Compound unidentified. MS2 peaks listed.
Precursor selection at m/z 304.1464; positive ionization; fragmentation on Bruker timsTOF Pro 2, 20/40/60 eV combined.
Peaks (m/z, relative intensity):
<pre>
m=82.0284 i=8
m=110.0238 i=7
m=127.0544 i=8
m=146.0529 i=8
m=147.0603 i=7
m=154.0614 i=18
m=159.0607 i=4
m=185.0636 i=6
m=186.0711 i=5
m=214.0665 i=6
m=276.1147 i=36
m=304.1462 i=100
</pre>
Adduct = [M+H]+
Neutral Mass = 303.1383
Precursor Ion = C16H19FN3O2+
Fragments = 276.1147 C14H15FN3O2+, 154.0614 C6H8N3O2+, 146.0529 C10H7F+
Neutral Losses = C2H4 (ethylene) to 276.1147
Formula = C16H18FN3O2
Rdbe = 9
Groups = alcohol; aniline nitrogen; benzene ring; pyrrolidine; pyrimidine; aryl fluoride
Smiles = CCOc1cc(N2CC(O)CC2c2cccc(F)c2)ncn1
Name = 1-(6-ethoxypyrimidin-4-yl)-5-(3-fluorophenyl)pyrrolidin-3-ol
